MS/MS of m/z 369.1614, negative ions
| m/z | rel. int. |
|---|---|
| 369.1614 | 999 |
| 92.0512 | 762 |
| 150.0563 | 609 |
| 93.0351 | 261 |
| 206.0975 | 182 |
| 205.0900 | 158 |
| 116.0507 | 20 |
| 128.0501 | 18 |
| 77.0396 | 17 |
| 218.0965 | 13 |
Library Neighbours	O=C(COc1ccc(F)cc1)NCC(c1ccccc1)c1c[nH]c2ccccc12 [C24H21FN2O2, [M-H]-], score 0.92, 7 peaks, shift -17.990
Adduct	[M-H]-
Formula	C24H22N2O2
Groups	amide; benzene ring; indole
Smiles	c1ccc(C(CNC(=O)COc2ccccc2)c2c[nH]c3ccccc23)cc1
Instrument	Bruker timsTOF Pro 2
Collision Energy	stepped 20/40/60 eV
Ccs	190.0
